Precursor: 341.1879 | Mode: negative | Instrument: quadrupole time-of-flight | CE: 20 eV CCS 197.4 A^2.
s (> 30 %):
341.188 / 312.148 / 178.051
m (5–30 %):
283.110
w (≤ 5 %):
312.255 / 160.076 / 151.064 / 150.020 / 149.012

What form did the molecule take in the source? [M-H]-. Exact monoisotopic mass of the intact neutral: 342.1943. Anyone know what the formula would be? C20H26N2O3. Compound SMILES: CCOc1ccc(NC(=O)CNc2cc(C)ccc2C)cc1OCC.
